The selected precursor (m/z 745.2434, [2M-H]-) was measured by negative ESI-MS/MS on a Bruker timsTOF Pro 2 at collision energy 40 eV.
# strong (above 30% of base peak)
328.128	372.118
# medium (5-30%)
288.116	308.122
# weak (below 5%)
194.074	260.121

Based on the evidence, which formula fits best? C16H18F3N3O4. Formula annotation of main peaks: 372.118 C16H17F3N3O4-; 328.128 C15H17F3N3O2-; 308.122 C15H16F2N3O2-; 288.116 C15H15FN3O2-. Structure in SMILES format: CCc1oc(C(=O)NC(c2c(C)nn(C)c2C)C(F)(F)F)cc1C(=O)O. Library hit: 2-ethyl-5-{[2,2,2-trifluoro-1-(1,3,5-trimethyl-1H-pyrazol-4-yl)ethyl]carbamoyl}furan-3-carboxylic acid.
